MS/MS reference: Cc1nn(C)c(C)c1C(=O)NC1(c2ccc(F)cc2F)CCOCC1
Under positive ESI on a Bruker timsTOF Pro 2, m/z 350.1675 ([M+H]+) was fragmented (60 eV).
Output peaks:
- +++ [over 30%]: 111.0919 [C6H11N2+] / 137.0713 [C7H9N2O+] / 127.0357 [C7H5F2+]
- ++ [5 to 30%]: 70.0649 [C4H8N+] / 139.0359 [C8H5F2+] / 154.0980 [C7H12N3O+]
- + [up to 5%]: 141.0516 [C8H7F2+] / 109.0760 [C6H9N2+] / 167.0676 [C10H9F2+] / 153.0510 [C9H7F2+] / 96.0680 [C5H8N2+] / 122.0479 [C6H6N2O+] / 119.0290 [C8H4F+] / 133.0450 [C9H6F+] / 164.0432 [C10H6F2+] / 101.0385 / 68.0493 [C4H6N+] / 95.0602 [C5H7N2+] / 96.0447 [C5H6NO+] / 152.0427 [C9H6F2+]
